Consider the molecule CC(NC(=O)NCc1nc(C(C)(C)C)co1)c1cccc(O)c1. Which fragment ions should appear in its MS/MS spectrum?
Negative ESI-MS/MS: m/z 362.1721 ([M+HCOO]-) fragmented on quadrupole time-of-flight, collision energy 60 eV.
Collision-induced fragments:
139.0369, 13; 136.0765, 25 C8H10NO-; 124.0756, 14 C7H10NO-; 120.0598, 3 C8H8O-; 120.0443, 8 C7H6NO-; 119.0495, 100 C8H7O-; 110.0372, 3 C4H4N3O-; 108.0432, 5
CCS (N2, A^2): 270.4
